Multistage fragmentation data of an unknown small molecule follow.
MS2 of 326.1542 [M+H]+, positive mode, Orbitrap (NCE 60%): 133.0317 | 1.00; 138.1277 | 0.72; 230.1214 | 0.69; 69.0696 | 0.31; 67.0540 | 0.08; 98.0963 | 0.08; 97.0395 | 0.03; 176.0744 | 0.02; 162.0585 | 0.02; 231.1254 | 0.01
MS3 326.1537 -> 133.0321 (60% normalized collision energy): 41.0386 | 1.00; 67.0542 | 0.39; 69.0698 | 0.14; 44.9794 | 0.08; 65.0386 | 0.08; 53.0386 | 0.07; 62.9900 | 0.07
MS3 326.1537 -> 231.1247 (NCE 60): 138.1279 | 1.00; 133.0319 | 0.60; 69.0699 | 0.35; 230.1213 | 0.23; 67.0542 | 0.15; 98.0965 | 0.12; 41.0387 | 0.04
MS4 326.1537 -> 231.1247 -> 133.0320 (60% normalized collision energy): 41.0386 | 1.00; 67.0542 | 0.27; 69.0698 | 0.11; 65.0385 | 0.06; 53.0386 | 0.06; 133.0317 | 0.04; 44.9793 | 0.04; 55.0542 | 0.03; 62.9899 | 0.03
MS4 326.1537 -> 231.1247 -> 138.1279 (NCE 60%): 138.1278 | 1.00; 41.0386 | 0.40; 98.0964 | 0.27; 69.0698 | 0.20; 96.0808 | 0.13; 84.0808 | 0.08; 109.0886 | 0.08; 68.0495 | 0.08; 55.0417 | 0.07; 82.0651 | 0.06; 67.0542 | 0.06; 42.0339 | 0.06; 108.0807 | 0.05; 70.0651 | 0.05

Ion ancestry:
C15H24N3O3S+ -(C10H15N3O)-> C5H9O2S+
{"formula": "C15H23N3O3S", "smiles": "O=S1(=O)CCC(CN2CCC(COc3ncccn3)CC2)C1"}
